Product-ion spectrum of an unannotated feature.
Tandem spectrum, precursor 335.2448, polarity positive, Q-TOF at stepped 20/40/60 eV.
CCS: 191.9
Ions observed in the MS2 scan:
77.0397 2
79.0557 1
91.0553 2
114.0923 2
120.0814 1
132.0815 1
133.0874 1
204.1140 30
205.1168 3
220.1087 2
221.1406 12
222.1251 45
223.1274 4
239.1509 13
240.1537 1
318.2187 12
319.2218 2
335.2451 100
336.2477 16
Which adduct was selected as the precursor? [M+H]+. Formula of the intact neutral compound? C18H30N4O2. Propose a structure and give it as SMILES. C1CCCCCC1OCCN1CCCC(c2cc(C(N)=O)[nH]n2)C1.
